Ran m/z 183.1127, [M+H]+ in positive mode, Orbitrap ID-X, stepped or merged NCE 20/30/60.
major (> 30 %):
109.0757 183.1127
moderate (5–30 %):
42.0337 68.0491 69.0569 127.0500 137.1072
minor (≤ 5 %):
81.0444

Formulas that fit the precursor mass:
C9H14N2O2 (-0.6 ppm), C4H15ClN6 (+4.1 ppm)
What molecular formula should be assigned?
C9H14N2O2
Structural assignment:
Cc1n[nH]c(C)c1CC(C)C(=O)O
